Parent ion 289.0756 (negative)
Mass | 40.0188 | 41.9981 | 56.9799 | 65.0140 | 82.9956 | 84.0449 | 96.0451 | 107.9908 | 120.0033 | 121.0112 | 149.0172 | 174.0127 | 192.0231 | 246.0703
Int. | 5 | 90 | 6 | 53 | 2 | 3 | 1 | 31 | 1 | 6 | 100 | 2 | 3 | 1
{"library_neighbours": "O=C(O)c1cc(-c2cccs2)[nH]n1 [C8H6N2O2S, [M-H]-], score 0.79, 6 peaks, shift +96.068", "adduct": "[M-H]-", "neutral_mass": "290.0837", "candidate_formulas": "C7H17Cl2FN6O (+1.3 ppm), C14H15N2O3P (+2.9 ppm), C13H14N4O2S (-3.0 ppm), C7H13F3N4O5 (-3.2 ppm); 23 CHNOPSFCl formulas within 5 ppm", "formula": "C13H14N4O2S", "precursor_ion": "C13H13N4O2S-", "smiles": "NC(=O)C1CCN(C(=O)c2cc(-c3cccs3)[nH]n2)C1", "instrument": "Orbitrap ID-X", "collision_energy": "NCE 60%"}
